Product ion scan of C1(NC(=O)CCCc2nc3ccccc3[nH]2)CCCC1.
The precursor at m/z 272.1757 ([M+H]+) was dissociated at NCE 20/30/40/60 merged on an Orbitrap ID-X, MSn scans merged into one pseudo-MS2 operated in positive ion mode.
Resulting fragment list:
65.039 6 C5H5+
92.049 10 C6H6N+
95.049 3 C6H7O+
104.049 3
119.060 4 C7H7N2+
131.060 20 C8H7N2+
132.068 30 C8H8N2+
145.076 5 C9H9N2+
159.092 67 C10H11N2+
186.103 12 C11H12N3+
187.087 100 C11H11N2O+
272.176 24 C16H22N3O+
